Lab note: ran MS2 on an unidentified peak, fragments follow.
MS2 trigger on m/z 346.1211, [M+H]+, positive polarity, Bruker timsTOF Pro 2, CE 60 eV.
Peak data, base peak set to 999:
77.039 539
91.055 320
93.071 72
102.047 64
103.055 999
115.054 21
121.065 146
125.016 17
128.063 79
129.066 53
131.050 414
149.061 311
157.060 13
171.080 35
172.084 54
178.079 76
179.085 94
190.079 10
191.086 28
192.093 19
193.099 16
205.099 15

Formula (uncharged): C19H20ClNO3
Translate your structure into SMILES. Cc1ccc(C(=O)N2CCOC(c3ccccc3Cl)C2)cc1CO
